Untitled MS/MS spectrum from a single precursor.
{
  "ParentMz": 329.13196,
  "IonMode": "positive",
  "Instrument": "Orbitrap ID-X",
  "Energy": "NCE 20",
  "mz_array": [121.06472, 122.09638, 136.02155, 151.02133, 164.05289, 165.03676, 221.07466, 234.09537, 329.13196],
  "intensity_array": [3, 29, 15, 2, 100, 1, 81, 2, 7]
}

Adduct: [M+H]+
Formula: C18H20N2O2S
Smiles: CCN(C(=S)NC(=O)COc1ccc(C)cc1)c1ccccc1
